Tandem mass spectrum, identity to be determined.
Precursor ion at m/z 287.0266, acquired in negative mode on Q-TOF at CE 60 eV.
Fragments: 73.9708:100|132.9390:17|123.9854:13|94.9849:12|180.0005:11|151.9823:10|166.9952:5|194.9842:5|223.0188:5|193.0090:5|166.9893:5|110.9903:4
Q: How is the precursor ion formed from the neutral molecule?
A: [M-H]-
Q: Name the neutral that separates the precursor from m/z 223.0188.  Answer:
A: C2H5Cl
Q: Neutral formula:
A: C11H13ClN2O3S
Q: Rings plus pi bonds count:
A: 6
Q: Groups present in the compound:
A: amide, phenol, morpholine, aryl chloride
Q: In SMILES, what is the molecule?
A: O=C(c1snc(O)c1Cl)N1CCOCC12CCC2
